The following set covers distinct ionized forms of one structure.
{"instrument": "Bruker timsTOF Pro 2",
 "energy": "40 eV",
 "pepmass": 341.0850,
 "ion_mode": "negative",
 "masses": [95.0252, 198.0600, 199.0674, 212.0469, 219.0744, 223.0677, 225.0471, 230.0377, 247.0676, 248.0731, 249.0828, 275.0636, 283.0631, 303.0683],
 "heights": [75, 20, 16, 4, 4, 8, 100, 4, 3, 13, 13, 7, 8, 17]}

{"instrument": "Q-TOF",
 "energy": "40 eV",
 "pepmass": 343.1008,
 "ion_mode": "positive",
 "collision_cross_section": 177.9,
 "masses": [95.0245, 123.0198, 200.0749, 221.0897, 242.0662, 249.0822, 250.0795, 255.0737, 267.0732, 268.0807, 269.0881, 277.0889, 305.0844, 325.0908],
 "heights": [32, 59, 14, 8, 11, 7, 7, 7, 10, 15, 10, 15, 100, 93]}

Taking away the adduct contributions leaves 342.0923 from 341.0850 as [M-H]-; 342.0935 from 343.1008 as [M+H]+.
1. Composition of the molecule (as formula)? C17H12F2N4O2
2. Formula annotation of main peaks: from the [M+H]+ precursor, 325.0908 C17H11F2N4O+, 277.0889 C16H10FN4+, 200.0749 C12H9FN2+, 123.0198 C5H3N2O2+, 95.0245 C4H3N2O+
3. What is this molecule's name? N-{4-fluoro-2-[(2-fluorophenyl)amino]phenyl}-6-oxo-1,6-dihydropyridazine-3-carboxamide
4. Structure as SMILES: O=C(Nc1ccc(F)cc1Nc1ccccc1F)c1ccc(=O)[nH]n1
